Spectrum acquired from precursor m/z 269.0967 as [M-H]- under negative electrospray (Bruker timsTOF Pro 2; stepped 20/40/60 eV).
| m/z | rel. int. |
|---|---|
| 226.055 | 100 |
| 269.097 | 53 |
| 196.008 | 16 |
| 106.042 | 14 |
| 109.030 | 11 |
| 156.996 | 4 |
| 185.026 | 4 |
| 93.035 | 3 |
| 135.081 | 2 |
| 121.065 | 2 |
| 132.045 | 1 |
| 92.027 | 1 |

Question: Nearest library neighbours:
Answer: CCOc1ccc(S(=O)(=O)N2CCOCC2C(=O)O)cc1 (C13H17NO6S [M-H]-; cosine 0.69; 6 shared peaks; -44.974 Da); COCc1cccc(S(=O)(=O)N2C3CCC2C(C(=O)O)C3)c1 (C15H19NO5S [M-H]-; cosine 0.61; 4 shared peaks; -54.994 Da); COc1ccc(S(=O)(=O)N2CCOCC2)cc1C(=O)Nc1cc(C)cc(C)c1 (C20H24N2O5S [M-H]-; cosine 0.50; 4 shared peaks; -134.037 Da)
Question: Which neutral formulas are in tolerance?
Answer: C12H18N2O3S (+0.6 ppm), C8H17F2N4O2P (-6.5 ppm), C8H18N2O8 (-8.7 ppm); 29 CHNOPSFCl formulas within 10 ppm
Question: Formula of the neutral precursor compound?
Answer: C12H18N2O3S
Question: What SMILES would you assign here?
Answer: CCOc1cccc(S(=O)(=O)NC2CC(N)C2)c1
Question: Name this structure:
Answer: 3-ethoxy-N-[(1r,3r)-3-aminocyclobutyl]benzene-1-sulfonamide
